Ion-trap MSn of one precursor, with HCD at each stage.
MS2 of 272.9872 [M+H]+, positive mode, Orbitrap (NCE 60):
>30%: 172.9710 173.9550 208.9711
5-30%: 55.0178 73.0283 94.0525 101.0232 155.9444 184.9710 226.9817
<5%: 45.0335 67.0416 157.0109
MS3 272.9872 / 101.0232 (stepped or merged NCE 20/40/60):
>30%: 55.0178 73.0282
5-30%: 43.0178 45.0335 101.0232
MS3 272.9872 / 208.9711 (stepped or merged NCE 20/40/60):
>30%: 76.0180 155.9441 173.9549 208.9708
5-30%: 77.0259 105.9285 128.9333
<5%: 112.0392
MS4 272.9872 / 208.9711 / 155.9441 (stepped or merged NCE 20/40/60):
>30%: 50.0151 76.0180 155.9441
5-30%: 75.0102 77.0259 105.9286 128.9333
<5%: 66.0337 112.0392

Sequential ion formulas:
C9H10BrN2O3+, minus C5H5BrN2 gives C4H5O3+
C9H10BrN2O3+, minus CH4O3 gives C8H6BrN2+, minus C3H3N gives C5H3BrN+
- Neutral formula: C9H9BrN2O3
- Which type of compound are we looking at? N-arylamides
- Candidate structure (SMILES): O=C(O)CCC(=O)Nc1ccc(Br)cn1
- Assigned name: Bikinin
